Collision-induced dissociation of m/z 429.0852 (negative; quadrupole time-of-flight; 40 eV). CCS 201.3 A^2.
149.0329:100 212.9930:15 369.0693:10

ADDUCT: [M+HCOO]-
NEUTRAL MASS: 384.0868
CANDIDATE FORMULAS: C16H15F3N4O2S (+0.6 ppm), C18H19ClF2N2OS (-1.2 ppm), C13H23Cl2N4O3P (-3.9 ppm), C10H20ClF3N4O4S (+6.3 ppm); 184 CHNOPSFCl formulas within 10 ppm
FORMULA: C16H15F3N4O2S
FRAGMENTS: 149.0329 C5H4F3N2-
SMILES: Cn1cc(S(=O)(=O)N2CCn3c(cc4ccccc43)C2)c(C(F)(F)F)n1
